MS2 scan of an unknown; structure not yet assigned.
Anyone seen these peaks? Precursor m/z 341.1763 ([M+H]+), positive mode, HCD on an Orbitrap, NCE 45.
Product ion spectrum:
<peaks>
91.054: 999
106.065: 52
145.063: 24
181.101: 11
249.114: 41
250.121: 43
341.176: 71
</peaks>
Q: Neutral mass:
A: 340.1688
Q: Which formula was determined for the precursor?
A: C22H21N4+
Q: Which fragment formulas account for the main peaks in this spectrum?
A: 250.121 C15H14N4+, 249.114 C15H13N4+, 106.065 C7H8N+, 91.054 C7H7+
Q: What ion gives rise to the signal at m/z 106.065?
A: C7H8N+
Q: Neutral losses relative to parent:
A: C7H8 (toluene) to 249.114
Q: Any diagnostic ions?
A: 91.054 = benzyl/tropylium
Q: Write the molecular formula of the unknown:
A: C22H20N4
Q: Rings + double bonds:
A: 15
Q: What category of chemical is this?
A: Diazanaphthalenes / Benzodiazines
Q: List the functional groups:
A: benzene ring; pyrimidine
Q: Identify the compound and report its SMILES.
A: c1ccc(CNc2nc(NCc3ccccc3)c3ccccc3n2)cc1
Q: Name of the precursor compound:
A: DBeQ
